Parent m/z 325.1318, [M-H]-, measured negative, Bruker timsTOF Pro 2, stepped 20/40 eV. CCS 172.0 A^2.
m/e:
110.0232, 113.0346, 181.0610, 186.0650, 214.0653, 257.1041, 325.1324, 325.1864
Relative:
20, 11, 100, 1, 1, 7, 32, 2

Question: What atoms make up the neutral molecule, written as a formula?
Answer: C17H18N4O3
Question: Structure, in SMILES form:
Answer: O=C(CCNC(=O)c1ccco1)NCCc1cn2ccccc2n1
